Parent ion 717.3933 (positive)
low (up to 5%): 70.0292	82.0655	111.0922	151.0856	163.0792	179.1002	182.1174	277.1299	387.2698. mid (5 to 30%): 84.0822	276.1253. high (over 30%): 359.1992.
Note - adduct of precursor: [2M+H]+
Anyone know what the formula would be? C18H23FN6O
Suggested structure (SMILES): O=C(c1cn(C2CCNCC2)nn1)N1CCN(c2ccc(F)cc2)CC1
Instrument: Bruker timsTOF Pro 2
CE: stepped 20/40/60 eV
CCS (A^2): 283.0
